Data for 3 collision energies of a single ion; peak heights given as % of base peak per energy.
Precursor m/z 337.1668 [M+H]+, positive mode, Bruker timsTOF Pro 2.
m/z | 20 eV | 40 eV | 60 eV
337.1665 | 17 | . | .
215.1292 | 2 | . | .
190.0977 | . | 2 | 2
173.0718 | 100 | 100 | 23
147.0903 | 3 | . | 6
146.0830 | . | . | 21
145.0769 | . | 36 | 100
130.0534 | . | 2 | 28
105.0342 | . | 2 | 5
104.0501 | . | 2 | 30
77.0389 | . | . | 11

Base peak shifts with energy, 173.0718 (C10H9N2O+) first, then 145.0769 (C9H9N2+) at the top of the ramp.
1. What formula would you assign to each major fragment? 173.0718 C10H9N2O+; 145.0769 C9H9N2+; 130.0534 C8H6N2+; 104.0501 C7H6N+; 77.0389 C6H5+
2. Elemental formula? C19H20N4O2
3. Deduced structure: Cc1nc2cc(C(=O)NCCNC(=O)c3ccccc3)ccc2n1C
